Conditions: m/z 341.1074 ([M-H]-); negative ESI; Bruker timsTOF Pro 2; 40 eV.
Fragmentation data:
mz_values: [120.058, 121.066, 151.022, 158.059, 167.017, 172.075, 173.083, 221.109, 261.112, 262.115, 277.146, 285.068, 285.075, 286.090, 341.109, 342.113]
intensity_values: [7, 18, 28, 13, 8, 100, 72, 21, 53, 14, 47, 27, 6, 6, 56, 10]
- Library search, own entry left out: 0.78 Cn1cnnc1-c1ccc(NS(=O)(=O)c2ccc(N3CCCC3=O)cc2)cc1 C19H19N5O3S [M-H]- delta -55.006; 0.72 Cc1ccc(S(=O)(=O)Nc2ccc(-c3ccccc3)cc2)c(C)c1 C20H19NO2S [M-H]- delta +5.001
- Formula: C17H18N4O2S
- Write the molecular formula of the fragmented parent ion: C17H17N4O2S-
- Label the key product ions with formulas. 173.083 C9H9N4-; 167.017 C8H7O2S-; 151.022 C8H7OS-
- 2D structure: c1ccc(-c2ncn(C)n2)cc1NS(=O)(=O)c1cc(C)ccc1C
- Name: 2,5-dimethyl-N-[3-(1-methyl-1H-1,2,4-triazol-3-yl)phenyl]benzene-1-sulfonamide
